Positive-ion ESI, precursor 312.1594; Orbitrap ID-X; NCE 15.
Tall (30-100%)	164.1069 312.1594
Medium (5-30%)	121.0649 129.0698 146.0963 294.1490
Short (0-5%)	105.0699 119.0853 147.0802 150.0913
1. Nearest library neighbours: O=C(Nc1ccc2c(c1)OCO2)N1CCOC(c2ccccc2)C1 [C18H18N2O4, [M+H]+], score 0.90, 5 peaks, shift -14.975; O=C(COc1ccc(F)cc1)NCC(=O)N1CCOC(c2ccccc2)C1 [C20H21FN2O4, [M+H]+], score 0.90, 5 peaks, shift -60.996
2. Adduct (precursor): [M+H]+
3. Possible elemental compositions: C19H21NO3 (-0.1 ppm), C10H23FN5O3P (-0.4 ppm), C17H23F2NS (+0.6 ppm), C14H30ClNS2 (+4.2 ppm); 16 CHNOPSFCl formulas within 5 ppm
4. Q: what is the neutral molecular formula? C19H21NO3
5. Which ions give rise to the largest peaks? 294.1490 C19H20NO2+, 164.1069 C10H14NO+, 146.0963 C10H12N+, 129.0698 C10H9+, 121.0649 C8H9O+
6. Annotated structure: COc1ccc(CC(=O)NCC2Cc3ccccc3CO2)cc1
